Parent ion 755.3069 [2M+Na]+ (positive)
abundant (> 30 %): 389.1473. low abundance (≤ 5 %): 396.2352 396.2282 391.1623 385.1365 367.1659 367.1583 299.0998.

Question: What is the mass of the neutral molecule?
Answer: 366.1580
Question: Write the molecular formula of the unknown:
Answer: C21H22N2O4
Question: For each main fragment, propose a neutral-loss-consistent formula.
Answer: 389.1473 C21H22N2NaO4+
Question: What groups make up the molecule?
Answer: amide; lactam; methoxy; benzene ring
Question: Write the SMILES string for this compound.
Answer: O(c1ccc(C(=O)Nc2ccc3c(c2)C(=O)NC3)cc1OC)C1CCCC1
Question: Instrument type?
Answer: Bruker timsTOF Pro 2
Question: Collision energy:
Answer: 20/40/60 eV combined
Question: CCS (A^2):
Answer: 282.7
